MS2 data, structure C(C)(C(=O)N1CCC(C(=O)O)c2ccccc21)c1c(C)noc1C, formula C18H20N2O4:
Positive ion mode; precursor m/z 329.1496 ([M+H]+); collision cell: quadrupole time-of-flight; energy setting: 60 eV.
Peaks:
67.042 [7.8] = C4H5N+ | 77.039 [5.6] = C6H5+ | 82.066 [100.0] = C5H8N+ | 103.055 [4.8] = C8H7+ | 104.051 [3.9] = C7H6N+ | 110.060 [11.5] = C6H8NO+ | 115.055 [10.3] = C9H7+ | 117.058 [16.4] = C8H7N+ | 124.076 [15.7] = C7H10NO+ | 130.066 [25.0] = C9H8N+ | 132.081 [27.4] = C9H10N+ | 158.061 [3.7] = C10H8NO+
